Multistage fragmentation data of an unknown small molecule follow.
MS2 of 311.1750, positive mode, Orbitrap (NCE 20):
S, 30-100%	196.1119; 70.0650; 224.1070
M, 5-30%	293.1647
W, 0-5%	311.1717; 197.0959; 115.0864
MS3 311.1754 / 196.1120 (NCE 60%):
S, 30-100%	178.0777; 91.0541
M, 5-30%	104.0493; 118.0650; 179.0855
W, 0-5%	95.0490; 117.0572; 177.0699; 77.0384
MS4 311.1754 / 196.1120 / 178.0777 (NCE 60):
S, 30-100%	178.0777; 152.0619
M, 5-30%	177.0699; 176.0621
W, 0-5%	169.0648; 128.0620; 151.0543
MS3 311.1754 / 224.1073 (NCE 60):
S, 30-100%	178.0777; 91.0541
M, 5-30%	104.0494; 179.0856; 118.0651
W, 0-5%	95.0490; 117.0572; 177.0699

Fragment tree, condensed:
C19H23N2O2+, minus C5H9NO2 gives C14H14N+, minus H4N gives C14H10+
C19H23N2O2+, minus C4H9NO gives C15H14NO+
{"adduct": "[M+H]+", "formula": "C19H22N2O2", "smiles": "O=C(NC(c1ccccc1)C(O)c1ccccc1)C1CCCN1"}
